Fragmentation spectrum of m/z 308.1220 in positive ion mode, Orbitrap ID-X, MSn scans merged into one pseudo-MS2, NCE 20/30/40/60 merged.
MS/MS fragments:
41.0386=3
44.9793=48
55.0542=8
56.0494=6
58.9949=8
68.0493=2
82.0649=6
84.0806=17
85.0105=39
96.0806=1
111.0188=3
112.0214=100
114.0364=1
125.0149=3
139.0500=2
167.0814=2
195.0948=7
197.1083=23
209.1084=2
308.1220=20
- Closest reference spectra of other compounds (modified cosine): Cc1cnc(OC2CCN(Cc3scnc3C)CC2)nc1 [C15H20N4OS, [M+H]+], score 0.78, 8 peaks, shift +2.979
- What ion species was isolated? [M+H]+
- Formula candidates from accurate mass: C18H17N3S (+1.3 ppm), C15H18FN3OS (-2.4 ppm), C17H19ClFNO (+2.6 ppm), C9H18ClN7O3 (-4.0 ppm); 20 CHNOPSFCl formulas within 5 ppm
- Composition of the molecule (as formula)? C15H18FN3OS
- Groups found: tertiary amine; pyridine; pyrrolidine; thiazole; aryl fluoride
- What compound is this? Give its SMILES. Cc1ncsc1CN1CCC(COc2ccc(F)cn2)C1
